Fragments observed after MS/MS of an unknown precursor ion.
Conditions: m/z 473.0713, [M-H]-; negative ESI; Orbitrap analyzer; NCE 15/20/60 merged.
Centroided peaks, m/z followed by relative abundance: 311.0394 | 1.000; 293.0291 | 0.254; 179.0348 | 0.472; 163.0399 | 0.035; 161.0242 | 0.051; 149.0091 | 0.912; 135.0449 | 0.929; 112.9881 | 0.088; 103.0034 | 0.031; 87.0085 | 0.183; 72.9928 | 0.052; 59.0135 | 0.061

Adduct [M-H]- -> M = 473.0713 + 1.0073 = 474.0786 Da
Within 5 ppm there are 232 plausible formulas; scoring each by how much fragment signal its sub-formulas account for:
C17H18F4O11 +0.1 ppm, 100%
C19H10N10O6 +0.2 ppm, 100%
C23H19FO8S +0.2 ppm, 100%
C22H18O12 -2.6 ppm, 100%
Tie-break: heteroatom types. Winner C22H18O12 (-2.6 ppm, RDBE 14); runner-up C17H18F4O11 needs more element kinds.
Major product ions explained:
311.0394 C13H11O9-, loss of a caffeoyl unit (C9H6O3)
293.0291 C13H9O8-, loss of C9H8O4
179.0348 C9H7O4-, loss of C13H10O8; caffeate
149.0091 C4H5O6-, loss of C18H12O6
135.0449 C8H7O2-, loss of C14H10O10
112.9881 C4HO4-, loss of C18H16O8
87.0085 C3H3O3-, loss of C19H14O9
Interpreted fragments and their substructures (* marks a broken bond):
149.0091 *OC(C(=O)O)C(O*)C(=O)O
112.9881 *C(C(=O)O)C(*)C(=O)O
Origin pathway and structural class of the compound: Shikimates and Phenylpropanoids; Phenylpropanoids (C6-C3)
The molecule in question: Chicoric acid (C22H18O12), SMILES O=C(C=Cc1ccc(O)c(O)c1)OC(C(=O)O)C(OC(=O)C=Cc1ccc(O)c(O)c1)C(=O)O.
